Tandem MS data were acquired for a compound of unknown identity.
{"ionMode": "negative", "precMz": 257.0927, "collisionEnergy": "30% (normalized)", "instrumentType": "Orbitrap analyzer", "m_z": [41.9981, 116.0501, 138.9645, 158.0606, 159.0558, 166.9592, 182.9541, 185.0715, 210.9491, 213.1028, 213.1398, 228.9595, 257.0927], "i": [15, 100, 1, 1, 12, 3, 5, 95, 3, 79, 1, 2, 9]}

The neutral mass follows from [M-H]- as 257.0927 + 1.0073 = 258.1000 Da.
Formula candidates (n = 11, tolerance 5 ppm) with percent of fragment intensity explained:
C9H15ClN6O +1.5 ppm, 66%
C14H14N2O3 -1.8 ppm, 95%
C8H15N6O2P +2.2 ppm, 70%
C6H16ClFN6O2 -2.9 ppm, 95%
C7H11FN8O2 +4.2 ppm, 70%
Tie-break: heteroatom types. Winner C14H14N2O3 (-1.8 ppm, RDBE 9); runner-up C6H16ClFN6O2 needs more element kinds.
Going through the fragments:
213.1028 C13H13N2O-, loss of carbon dioxide (CO2)
185.0715 C11H9N2O-, loss of C3H4O2
159.0558 C9H7N2O-, loss of C5H6O2
116.0501 C8H6N-, loss of C6H7NO3
41.9981 CNO-, loss of C13H13NO2; cyanate
Possible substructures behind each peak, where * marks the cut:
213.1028 *C1(NC(=O)c2cc3ccccc3[nH]2)CCC1
159.0558 *NC(=O)c1cc2ccccc2[nH]1
116.0501 *c1cc2ccccc2[nH]1
Best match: O=C(NC1(C(=O)O)CCC1)c1cc2ccccc2[nH]1 [C14H14N2O3]
